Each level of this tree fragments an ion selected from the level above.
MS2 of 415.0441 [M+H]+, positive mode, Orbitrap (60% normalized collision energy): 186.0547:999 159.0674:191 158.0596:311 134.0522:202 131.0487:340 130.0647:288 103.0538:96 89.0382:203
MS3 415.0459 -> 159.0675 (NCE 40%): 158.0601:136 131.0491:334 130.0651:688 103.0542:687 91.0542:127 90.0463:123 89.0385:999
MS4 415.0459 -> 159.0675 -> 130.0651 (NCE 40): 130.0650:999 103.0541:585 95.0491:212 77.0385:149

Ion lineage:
C20H17BrFN2O2+ -(C10H8BrFNO)-> C10H9NO+ -(CHO)-> C9H8N+
Q: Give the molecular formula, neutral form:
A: C20H16BrFN2O2
Q: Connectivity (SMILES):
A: n1(C)cc(C(=O)NC2CC2c2ccc(Br)c(F)c2)c2ccccc2c1=O
